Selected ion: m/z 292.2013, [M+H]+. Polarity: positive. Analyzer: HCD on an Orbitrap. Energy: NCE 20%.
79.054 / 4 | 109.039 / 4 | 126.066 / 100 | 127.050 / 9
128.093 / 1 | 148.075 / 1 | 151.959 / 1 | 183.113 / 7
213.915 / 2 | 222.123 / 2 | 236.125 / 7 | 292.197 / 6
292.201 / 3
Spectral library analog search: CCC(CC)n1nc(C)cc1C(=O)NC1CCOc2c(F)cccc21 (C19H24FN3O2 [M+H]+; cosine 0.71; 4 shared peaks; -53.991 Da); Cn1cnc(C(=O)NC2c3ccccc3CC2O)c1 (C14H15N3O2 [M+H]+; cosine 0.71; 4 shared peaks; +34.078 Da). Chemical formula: C16H25N3O2. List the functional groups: amide; alcohol; pyrazole. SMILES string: CCC(CC)n1nc(C)cc1C(=O)NC1C=CC(CO)C1.
